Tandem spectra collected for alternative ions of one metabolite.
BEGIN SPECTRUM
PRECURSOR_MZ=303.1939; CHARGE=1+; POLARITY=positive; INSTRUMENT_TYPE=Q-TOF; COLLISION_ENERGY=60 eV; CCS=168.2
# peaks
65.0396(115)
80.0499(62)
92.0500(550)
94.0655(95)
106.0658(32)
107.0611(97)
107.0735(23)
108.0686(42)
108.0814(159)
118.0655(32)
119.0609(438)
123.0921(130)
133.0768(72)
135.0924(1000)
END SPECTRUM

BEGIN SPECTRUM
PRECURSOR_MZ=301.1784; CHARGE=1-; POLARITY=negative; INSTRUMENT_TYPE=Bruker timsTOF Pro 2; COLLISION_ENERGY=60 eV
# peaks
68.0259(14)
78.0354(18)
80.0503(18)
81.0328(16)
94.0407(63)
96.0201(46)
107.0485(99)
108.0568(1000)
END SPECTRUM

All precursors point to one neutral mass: 302.1866 from 303.1939 as [M+H]+, 302.1857 from 301.1784 as [M-H]-.
FORMULA: C15H22N6O
FRAGMENTS: from the [M-H]- precursor, 108.0568 C5H6N3-, 96.0201 C3H2N3O-, 94.0407 C4H4N3-
SMILES: CN(C)c1ccncc1CNCC1CCC(c2ncn[nH]2)O1
NAME: N,N-dimethyl-3-[({[(2R,5S)-5-(1H-1,2,4-triazol-5-yl)oxolan-2-yl]methyl}amino)methyl]pyridin-4-amine
